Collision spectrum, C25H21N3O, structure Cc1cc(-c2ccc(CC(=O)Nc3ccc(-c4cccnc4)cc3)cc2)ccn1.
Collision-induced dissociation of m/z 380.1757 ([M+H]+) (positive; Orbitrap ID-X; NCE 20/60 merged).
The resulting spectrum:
- HIGH (above 30% of base peak): 183.1045 380.1763
- MID (5-30%): 210.0917
- LOW (below 5%): 167.0732 170.0841 182.0967 184.1122
